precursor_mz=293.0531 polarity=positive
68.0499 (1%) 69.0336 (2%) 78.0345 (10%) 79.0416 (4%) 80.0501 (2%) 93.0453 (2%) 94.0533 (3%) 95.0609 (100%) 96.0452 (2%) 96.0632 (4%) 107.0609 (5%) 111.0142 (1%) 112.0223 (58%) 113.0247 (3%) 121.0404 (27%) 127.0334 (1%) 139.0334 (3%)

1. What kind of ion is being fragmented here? [M+H]+
2. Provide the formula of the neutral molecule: C12H12N4OS2
3. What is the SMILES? n1nc(C2CC2)sc1SCC(=O)Nc1ccncc1
4. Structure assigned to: 2-[(5-cyclopropyl-1,3,4-thiadiazol-2-yl)sulfanyl]-N-(pyridin-4-yl)acetamide
5. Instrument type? Bruker timsTOF Pro 2
6. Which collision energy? 60 eV
7. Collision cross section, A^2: 168.7
